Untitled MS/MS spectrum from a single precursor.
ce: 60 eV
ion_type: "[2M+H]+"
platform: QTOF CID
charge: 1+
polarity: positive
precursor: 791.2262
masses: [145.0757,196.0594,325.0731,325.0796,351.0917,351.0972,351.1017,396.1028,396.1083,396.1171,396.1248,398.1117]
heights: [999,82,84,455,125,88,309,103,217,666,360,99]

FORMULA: C21H18FN3O2S
SMILES: c1(NC(=O)C2CSC(Cc3ccccc3F)C(=O)N2)ccc2ccccc2n1
